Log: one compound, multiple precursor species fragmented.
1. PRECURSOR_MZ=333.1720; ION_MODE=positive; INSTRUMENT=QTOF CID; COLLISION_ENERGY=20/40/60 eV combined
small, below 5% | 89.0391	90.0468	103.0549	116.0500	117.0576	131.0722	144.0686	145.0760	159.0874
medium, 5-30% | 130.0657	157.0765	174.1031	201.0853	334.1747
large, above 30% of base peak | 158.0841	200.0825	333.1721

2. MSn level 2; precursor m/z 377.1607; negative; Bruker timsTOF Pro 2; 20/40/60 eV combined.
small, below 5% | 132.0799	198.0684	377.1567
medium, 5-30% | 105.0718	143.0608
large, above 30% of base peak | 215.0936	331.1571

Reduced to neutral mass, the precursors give 332.1647 from 333.1720 as [M+H]+; 332.1625 from 377.1607 as [M+HCOO]-.
Which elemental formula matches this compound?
C20H20N4O
For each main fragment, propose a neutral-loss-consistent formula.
from the [M+HCOO]- precursor, 331.1571 C20H19N4O-; 215.0936 C11H11N4O-; 143.0608 C9H7N2-; 105.0718 C8H9-
Please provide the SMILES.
O=C(NCc1ccc(-n2ccnc2)cc1)NCC1Cc2ccccc21
